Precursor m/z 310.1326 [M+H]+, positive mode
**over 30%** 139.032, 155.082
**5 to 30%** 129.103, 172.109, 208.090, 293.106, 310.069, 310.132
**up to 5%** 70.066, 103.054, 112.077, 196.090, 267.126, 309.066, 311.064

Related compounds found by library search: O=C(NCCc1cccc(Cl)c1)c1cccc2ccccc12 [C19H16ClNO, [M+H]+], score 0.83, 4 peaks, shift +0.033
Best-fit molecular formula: C15H20ClN3O2
Precursor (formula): C15H21ClN3O2+
Major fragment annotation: 293.106 C15H18ClN2O2+, 155.082 C7H11N2O2+, 139.032 C8H8Cl+
Give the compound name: (3-{[1-(2-chlorophenyl)ethyl](cyclopropyl)amino}propanoyl)urea
Tentative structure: CC(c1ccccc1Cl)N(CCC(=O)NC(N)=O)C1CC1
Instrument: Bruker timsTOF Pro 2
Collision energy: 20 eV
CCS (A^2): 167.3
